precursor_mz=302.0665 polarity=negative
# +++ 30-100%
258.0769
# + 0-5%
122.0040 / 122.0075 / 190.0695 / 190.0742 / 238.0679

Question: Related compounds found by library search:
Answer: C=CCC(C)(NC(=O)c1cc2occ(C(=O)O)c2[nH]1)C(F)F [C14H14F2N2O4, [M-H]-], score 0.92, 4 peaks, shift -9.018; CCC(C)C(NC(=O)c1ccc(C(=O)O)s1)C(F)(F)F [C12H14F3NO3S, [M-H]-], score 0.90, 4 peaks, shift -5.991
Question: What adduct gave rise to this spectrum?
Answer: [M-H]-
Question: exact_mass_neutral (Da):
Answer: 303.0741
Question: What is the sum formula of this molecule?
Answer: C13H15F2NO3S
Question: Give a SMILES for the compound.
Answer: C=CCC(C)(NC(=O)c1cc(C)c(C(=O)O)s1)C(F)F
Question: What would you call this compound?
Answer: 5-[(1,1-difluoro-2-methylpent-4-en-2-yl)carbamoyl]-3-methylthiophene-2-carboxylic acid
Question: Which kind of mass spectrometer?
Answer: Bruker timsTOF Pro 2
Question: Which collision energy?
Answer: 20 eV
Question: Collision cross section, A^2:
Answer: 252.8
